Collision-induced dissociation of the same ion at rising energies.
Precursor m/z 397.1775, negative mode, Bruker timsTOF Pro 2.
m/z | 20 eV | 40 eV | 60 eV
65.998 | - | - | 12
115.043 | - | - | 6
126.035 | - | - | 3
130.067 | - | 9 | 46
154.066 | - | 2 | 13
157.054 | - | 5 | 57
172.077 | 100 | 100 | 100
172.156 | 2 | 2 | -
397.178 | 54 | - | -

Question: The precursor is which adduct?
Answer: [M-H]-
Question: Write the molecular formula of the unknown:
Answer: C22H26N2O5
Question: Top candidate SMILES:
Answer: CCc1ccc(-c2cc(C(=O)N3CC4(CCOCC4)CC3CC(=O)O)no2)cc1
Question: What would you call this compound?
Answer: 2-{2-[5-(4-ethylphenyl)-1,2-oxazole-3-carbonyl]-8-oxa-2-azaspiro[4.5]decan-3-yl}acetic acid
